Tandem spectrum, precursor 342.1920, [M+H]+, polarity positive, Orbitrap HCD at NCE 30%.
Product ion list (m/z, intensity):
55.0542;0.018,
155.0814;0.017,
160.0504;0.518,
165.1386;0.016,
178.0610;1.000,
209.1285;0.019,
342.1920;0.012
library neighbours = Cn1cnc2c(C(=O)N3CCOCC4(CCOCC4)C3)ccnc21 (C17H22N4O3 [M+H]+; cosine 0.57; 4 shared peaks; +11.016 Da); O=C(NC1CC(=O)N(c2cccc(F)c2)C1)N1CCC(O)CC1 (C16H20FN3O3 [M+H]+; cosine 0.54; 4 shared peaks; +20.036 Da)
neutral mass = 341.1852
candidate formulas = C13H24ClN9 (+1.2 ppm), C18H23N5O2 (-1.3 ppm), C13H26F3N5S (-4.0 ppm), C12H29Cl2N7 (-4.2 ppm); 16 CHNOPSFCl formulas within 5 ppm
formula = C18H23N5O2
fragments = 160.0504 C8H6N3O+
rdbe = 10
smiles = Cc1ccn2ncc(C(=O)N3CCCC(C(=O)NCC4CC4)C3)c2n1
